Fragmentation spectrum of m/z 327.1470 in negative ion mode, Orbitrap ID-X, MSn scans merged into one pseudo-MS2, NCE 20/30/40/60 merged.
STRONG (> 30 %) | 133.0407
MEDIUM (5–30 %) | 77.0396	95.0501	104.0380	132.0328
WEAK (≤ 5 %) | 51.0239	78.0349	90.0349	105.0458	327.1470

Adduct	[M-H]-
Neutral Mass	328.1535
Formula	C17H20N4O3
Fragments	133.0407 C7H5N2O-, 132.0328 C7H4N2O-, 104.0380 C6H4N2-, 95.0501 C6H7O-
Smiles	Cc1noc(C)c1CCC(=O)NCCn1cc(-c2ccco2)cn1
